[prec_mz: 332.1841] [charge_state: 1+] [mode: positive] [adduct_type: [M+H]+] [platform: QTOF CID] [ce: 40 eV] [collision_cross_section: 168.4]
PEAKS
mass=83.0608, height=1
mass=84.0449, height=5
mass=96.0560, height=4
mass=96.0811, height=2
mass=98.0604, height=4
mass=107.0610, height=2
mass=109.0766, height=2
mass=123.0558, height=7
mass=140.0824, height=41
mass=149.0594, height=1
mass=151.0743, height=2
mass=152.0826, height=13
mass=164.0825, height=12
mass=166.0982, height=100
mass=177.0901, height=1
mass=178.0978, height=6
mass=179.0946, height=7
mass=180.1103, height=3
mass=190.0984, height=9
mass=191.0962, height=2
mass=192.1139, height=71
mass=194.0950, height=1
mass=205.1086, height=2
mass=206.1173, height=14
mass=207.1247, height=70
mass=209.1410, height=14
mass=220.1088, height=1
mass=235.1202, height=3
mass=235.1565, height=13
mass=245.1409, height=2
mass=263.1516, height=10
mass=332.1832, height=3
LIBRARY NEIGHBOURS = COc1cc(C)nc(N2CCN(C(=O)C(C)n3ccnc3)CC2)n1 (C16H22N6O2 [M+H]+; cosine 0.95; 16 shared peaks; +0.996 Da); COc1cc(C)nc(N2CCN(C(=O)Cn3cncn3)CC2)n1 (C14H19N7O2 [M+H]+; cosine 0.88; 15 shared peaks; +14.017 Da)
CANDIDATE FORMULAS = C9H27Cl2N9 (+0.5 ppm), C9H23F2N7O4 (-3.4 ppm), C15H21N7O2 (+3.5 ppm), C17H27F2NOS (-4.0 ppm); 29 CHNOPSFCl formulas within 10 ppm
FORMULA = C15H21N7O2
FRAGMENTS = 209.1410 C10H17N4O+, 207.1247 C10H15N4O+, 192.1139 C10H14N3O+, 166.0982 C8H12N3O+, 140.0824 C6H10N3O+
SMILES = COc1cc(C)nc(N2CCN(C(=O)C(C)n3cncn3)CC2)n1
